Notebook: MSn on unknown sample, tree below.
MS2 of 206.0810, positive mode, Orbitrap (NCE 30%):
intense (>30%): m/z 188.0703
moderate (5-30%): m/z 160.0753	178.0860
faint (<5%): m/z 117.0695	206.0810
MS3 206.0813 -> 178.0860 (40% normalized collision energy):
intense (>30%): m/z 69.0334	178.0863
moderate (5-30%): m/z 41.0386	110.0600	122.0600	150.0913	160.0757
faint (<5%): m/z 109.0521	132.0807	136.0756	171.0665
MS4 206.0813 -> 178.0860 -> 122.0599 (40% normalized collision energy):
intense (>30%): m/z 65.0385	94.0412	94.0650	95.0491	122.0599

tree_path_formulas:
C11H12NO3+ -(CO)-> C10H12NO2+ -(C3H4O)-> C7H8NO+
Question: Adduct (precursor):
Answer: [M+H]+
Question: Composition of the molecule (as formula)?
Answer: C11H11NO3
Question: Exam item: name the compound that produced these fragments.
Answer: 3-(2-oxopyrrolidin-1-yl)benzoic acid
Question: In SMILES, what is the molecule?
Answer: O=C(O)c1cccc(N2CCCC2=O)c1
